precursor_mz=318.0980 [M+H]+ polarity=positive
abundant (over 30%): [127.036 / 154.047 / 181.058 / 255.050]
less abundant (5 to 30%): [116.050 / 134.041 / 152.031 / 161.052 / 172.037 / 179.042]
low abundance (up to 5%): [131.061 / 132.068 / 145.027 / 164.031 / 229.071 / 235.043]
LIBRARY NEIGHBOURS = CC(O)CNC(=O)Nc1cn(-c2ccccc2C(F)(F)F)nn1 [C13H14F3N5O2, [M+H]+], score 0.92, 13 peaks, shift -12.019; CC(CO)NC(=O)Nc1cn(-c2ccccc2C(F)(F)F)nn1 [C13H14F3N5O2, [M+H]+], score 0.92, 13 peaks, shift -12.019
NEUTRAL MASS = 317.0900
FORMULA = C12H11F4N5O
RDBE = 8
GROUPS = urea; benzene ring; trifluoromethyl
SMILES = O=C(NCCF)Nc1cn(-c2ccccc2C(F)(F)F)nn1
INSTRUMENT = Bruker timsTOF Pro 2
COLLISION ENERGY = 40 eV
CCS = 164.2
